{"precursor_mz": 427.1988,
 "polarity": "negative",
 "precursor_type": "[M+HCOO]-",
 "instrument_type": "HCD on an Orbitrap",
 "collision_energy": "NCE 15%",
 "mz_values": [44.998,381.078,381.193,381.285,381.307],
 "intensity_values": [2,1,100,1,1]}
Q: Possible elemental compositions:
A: C21H26N4O3 (+0.3 ppm), C13H27F5N4O3 (+0.7 ppm), C15H32Cl2N6O (-2.3 ppm), C21H29ClF2N2 (+4.9 ppm); 31 CHNOPSFCl formulas within 5 ppm
Q: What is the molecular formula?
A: C21H26N4O3
Q: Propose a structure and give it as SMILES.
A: C(NC(=O)CNC(=O)c1cccc(OC)c1)C1CCN(c2ccncc2)CC1
